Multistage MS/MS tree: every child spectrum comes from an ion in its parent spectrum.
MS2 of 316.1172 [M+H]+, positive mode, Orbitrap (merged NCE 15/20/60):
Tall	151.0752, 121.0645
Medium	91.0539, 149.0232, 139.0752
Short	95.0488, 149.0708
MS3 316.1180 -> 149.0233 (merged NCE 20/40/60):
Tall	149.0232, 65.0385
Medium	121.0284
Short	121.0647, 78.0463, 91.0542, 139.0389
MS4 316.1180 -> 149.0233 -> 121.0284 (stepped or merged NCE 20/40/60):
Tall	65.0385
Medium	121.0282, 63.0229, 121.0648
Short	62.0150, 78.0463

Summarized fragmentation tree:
C17H18NO5+ -(C9H13NO2)-> C8H5O3+ -(CO)-> C7H5O2+
formula: C17H17NO5
smiles: COc1ccc(CNC(=O)c2ccc3c(c2)OCO3)c(OC)c1
